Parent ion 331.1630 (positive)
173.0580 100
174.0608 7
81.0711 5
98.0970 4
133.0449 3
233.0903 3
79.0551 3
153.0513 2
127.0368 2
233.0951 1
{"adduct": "[M+H]+", "neutral_mass": "330.1555", "candidate_formulas": "C16H21F3N2O2 (+0.6 ppm), C18H25ClF2O (-1.4 ppm), C8H24Cl2N10 (-1.6 ppm), C14H26N4OS2 (+2.8 ppm), C13H22N4O6 (+5.4 ppm); 45 CHNOPSFCl formulas within 10 ppm", "formula": "C16H21F3N2O2", "smiles": "Cc1cc(C(F)(F)F)ccc1CNC(=O)NC1CCC(O)CC1", "instrument": "Bruker timsTOF Pro 2", "collision_energy": "40 eV", "ccs": "176.5"}
